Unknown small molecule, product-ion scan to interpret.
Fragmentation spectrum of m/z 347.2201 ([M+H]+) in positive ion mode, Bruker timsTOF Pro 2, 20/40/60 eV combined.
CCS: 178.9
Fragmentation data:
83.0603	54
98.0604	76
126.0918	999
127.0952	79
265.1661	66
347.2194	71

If [M+H]+ is correct, the neutral compound is 347.2201 - 1.0073 = 346.2128 Da.
Elemental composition C17H26N6O2 (+3.2 ppm, RDBE 8), picked from 27 formulas within 10 ppm.
Reading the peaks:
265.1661 C13H21N4O2+, loss of C4H6N2
126.0918 C7H12NO+, loss of C10H15N5O
98.0604 C5H8NO+, loss of C12H19N5O
83.0603 C4H7N2+, loss of C13H20N4O2
Pretty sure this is CCN1CCOC(CNC(=O)Cc2cnn(C)c2)C1c1nccn1C - formula checks out as C17H26N6O2.
